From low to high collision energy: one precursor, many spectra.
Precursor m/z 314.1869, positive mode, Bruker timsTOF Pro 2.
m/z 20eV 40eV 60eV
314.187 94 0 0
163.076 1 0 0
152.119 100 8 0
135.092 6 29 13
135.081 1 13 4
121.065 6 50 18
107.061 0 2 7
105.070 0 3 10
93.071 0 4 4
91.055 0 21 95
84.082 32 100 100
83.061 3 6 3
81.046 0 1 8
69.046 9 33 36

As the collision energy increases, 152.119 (C8H14N3+) gives way to 84.082 (C5H10N+) as the dominant ion.
- Adduct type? [M+H]+
- Determine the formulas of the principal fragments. 152.119 C8H14N3+, 135.092 C8H11N2+, 135.081 C9H11O+, 121.065 C8H9O+, 91.055 C7H7+, 84.082 C5H10N+, 69.046 C3H5N2+
- Give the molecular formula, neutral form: C18H23N3O2
- Annotated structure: COc1ccccc1CCC(=O)N1CCCCC1c1ncc[nH]1
